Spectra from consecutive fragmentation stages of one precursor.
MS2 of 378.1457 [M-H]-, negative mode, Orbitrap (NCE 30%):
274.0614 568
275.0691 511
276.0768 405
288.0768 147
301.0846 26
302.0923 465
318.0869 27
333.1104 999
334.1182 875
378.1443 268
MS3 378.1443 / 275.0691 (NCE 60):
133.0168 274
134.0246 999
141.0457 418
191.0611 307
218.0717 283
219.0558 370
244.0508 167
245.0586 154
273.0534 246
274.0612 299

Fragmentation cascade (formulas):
C21H20N3O4-, minus C5H11O2 gives C16H9N3O2-
Neutral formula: C21H21N3O4. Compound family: Organoheterocyclic compounds > Diazanaphthalenes > Benzodiazines. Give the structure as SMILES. C#Cc1cccc(Nc2ncnc3cc(OCCOC)c(OCCO)cc23)c1.
